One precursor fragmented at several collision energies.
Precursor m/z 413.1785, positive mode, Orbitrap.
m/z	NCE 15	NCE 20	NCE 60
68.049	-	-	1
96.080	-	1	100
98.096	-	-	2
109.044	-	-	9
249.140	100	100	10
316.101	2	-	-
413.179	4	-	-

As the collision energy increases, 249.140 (C14H18FN2O+) gives way to 96.080 (C6H10N+) as the dominant ion.
1. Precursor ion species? [M+H]+
2. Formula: C22H22F2N4O2
3. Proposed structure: O=C(CN1CCCCC1c1nc(-c2ccc(F)cc2)no1)NCc1ccc(F)cc1
4. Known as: 2-{2-[3-(4-FLUOROPHENYL)-1,2,4-OXADIAZOL-5-YL]PIPERIDIN-1-YL}-N-[(4-FLUOROPHENYL)METHYL]ACETAMIDE
